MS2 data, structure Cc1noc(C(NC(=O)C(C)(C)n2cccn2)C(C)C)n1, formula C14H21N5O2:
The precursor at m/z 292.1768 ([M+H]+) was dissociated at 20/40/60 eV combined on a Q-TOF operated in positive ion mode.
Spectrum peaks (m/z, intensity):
Product m/z | 69.045 | 109.076 | 112.112 | 139.087 | 140.107 | 196.145 | 224.140 | 292.177
int | 44 | 100 | 58 | 30 | 48 | 63 | 81 | 96
label | C3H5N2+ | C6H9N2+ | C7H14N+ | C7H11N2O+ | C8H14NO+ | C10H18N3O+ | C11H18N3O2+ | C14H22N5O2+
